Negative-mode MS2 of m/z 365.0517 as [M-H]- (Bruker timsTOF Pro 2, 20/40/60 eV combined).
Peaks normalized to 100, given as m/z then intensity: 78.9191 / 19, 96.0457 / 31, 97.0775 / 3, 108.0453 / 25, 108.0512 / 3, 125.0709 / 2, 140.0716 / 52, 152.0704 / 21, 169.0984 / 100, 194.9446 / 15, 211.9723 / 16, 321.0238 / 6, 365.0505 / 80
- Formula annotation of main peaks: 169.0984 C8H13N2O2-, 152.0704 C8H10NO2-, 140.0716 C7H10NO2-, 108.0453 C6H6NO-, 96.0457 C5H6NO-
- Which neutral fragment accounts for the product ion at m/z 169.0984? C8H5BrO
- Give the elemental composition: C16H19BrN2O3
- Key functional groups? amide; lactam; benzene ring; piperidine; aryl bromide
- Molecular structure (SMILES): c1cc(CC(=O)N2CCC3(CC2)NC(=O)C(C)O3)ccc1Br
